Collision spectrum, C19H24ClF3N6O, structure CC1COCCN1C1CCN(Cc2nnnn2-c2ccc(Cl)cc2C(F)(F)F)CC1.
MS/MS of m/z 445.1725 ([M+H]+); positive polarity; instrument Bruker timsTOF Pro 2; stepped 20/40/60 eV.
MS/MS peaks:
70.0653 432
96.0810 316
98.0968 409
126.0929 25
140.1076 393
154.1234 407
180.9975 23
197.1657 290
198.0401 24
213.0037 28
233.0094 219
445.1733 999
